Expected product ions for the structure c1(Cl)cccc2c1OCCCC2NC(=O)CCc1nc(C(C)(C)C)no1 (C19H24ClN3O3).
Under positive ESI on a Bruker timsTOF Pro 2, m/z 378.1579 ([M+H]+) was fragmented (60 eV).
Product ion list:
high [over 30%]: m/z 117.071, 125.016, 131.050, 145.066, 146.074
mid [5 to 30%]: m/z 115.055, 127.055, 141.011
Collision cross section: 196.7
